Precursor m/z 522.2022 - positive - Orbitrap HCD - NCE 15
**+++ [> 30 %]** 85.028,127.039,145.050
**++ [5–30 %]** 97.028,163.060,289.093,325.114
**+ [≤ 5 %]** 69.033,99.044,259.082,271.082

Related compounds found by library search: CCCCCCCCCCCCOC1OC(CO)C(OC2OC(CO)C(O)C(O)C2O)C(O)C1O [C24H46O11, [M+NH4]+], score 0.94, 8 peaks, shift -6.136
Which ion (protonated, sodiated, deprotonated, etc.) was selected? [M+NH4]+
Neutral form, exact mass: 504.1690
Formula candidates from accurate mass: C27H20F4N6 (-0.4 ppm), C18H32O16 (-1.3 ppm), C17H30F2N4O9S (-3.5 ppm), C30H27F2O3P (+3.5 ppm), C27H25F5N2S (+5.0 ppm); 205 CHNOPSFCl formulas within 5 ppm
From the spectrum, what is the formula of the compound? C18H32O16
To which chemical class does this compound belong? Organooxygen compounds / Carbohydrates and carbohydrate conjugates
Structure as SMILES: OCC1OC(OC2C(O)C(CO)OC2(CO)OC2OC(CO)C(O)C(O)C2O)C(O)C(O)C1O
Chemical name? Melezitose
